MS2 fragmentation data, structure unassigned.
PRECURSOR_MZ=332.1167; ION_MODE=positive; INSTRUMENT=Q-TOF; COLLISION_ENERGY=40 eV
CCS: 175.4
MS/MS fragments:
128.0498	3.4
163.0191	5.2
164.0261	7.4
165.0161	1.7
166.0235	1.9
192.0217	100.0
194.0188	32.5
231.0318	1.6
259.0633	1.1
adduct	[M+H]+
precursor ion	C17H19ClN3O2+
fragments	192.0217 C10H7ClNO+, 164.0261 C9H7ClN+, 128.0498 C9H6N+
formula	C17H18ClN3O2
smiles	CN(C)C(=O)C1CCCN1C(=O)c1ccc(Cl)c2ncccc12
name	1-(8-chloroquinoline-5-carbonyl)-N,N-dimethylpyrrolidine-2-carboxamide
